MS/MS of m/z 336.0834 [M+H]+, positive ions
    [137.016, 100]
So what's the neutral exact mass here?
335.0762
Neutral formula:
C15H17N3O2S2
Which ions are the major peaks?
137.016 C6H5N2S+
Functional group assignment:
sulfonamide; benzene ring; imidazole; thiazole
Propose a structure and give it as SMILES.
Cc1cc(C)c(S(=O)(=O)NCc2cn3ccsc3n2)c(C)c1
MS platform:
Orbitrap ID-X
Which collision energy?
30% (normalized)
